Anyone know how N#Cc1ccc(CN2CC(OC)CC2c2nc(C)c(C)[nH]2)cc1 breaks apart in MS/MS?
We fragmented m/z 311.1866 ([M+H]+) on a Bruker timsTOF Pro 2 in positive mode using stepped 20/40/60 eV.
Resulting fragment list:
M/Z:
311.1875 279.1611 215.1187 183.0924 167.1186 151.0873 147.0923 135.0925 123.0925 116.0498 109.0768 97.0767 89.0390
Intensity:
0.36 0.06 0.85 0.38 0.03 0.02 0.11 0.10 0.04 1.00 0.04 0.59 0.13
assignment:
[C18H23N4O+] [C17H19N4+] [C13H15N2O+] [C12H11N2+] [C9H15N2O+] [C8H11N2O+] [C9H11N2+] [C8H11N2+] [C7H11N2+] [C8H6N+] [C6H9N2+] [C5H9N2+] [C7H5+]
